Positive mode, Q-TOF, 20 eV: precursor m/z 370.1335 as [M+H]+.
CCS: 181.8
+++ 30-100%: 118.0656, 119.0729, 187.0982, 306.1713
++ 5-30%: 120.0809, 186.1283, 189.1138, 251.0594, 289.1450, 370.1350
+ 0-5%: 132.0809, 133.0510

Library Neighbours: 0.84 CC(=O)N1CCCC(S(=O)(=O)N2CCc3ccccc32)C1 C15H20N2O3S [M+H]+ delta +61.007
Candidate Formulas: C18H25ClNO3P (+0.4 ppm), C18H19N5O2S (+0.8 ppm), C14H22ClF2N3O4 (-1.3 ppm), C15H17F2N5O4 (+3.7 ppm), C21H21FNO2P (-8.6 ppm); 94 CHNOPSFCl formulas within 10 ppm
Formula: C18H19N5O2S
Fragments: 251.0594 C10H11N4O2S+; 187.0982 C10H11N4+; 120.0809 C8H10N+; 119.0729 C8H9N+; 118.0656 C8H8N+
Rdbe: 12
Groups: aniline nitrogen, nitrile, sulfonamide, benzene ring, piperidine
Smiles: N#Cc1nccnc1N1CCCC(S(=O)(=O)N2CCc3ccccc32)C1
